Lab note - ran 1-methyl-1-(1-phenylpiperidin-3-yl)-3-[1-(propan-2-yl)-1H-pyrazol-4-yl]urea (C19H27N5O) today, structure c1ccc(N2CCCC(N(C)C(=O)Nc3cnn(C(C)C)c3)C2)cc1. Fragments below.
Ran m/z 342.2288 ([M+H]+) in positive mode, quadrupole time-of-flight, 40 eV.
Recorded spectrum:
{104.050 [4] [C7H6N+] 132.082 [11] [C9H10N+] 158.097 [10] [C11H12N+] 160.113 [100] [C11H14N+]}
